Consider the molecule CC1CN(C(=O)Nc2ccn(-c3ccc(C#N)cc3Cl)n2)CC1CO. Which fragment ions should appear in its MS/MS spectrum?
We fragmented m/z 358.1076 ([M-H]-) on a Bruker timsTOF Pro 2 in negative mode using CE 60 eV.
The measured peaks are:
+++ [above 30% of base peak] | 200.0015 [C10H3ClN3-], 180.0441, 175.0068 [C9H4ClN2-], 166.0403 [C10H4N3-], 164.0254 [C10H2N3-], 151.0073
++ [5-30%] | 171.9957, 108.0196 [C4H2N3O-]
Collision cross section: 190.0
